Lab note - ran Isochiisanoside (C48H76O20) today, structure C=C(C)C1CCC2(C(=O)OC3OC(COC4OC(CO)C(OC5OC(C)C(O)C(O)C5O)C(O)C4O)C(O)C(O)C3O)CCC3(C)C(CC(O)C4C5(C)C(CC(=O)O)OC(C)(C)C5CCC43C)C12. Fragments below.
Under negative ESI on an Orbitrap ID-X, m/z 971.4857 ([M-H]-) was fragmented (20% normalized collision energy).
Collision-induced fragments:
501.323 <100> C30H45O6-, 469.155 <5> C18H29O14-, 161.045 <5>
